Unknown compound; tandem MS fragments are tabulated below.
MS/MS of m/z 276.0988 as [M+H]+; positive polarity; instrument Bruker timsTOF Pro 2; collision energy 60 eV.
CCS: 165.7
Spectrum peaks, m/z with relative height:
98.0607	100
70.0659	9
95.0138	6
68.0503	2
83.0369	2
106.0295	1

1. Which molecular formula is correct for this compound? C13H13N3O4
2. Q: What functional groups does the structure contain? amide; lactam; furan
3. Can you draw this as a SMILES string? CN1CC(NC(=O)c2cc(-c3ccco3)on2)CC1=O
